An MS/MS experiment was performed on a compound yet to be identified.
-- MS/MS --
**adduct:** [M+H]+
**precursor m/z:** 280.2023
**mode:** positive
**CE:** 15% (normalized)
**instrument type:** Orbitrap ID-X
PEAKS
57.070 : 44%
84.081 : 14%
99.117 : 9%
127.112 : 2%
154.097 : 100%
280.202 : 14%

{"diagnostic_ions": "84.081 = tetrahydropyridinium (piperidine type), 57.070 = butyl cation", "formula": "C15H25N3O2", "rdbe": "5", "smiles": "C(CCC)(C(=O)N1CCCCC1c1ncon1)C(C)C"}
